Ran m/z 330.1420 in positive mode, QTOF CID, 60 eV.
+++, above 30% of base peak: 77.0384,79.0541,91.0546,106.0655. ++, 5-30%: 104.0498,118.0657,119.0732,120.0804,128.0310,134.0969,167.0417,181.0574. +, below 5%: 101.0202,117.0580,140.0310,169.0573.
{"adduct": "[M+H-H2O]+", "formula": "C18H19F2N3O2", "smiles": "N(CC(=O)N(CC)c1ccccc1)c1cc(F)c(F)cc1NC(C)=O"}
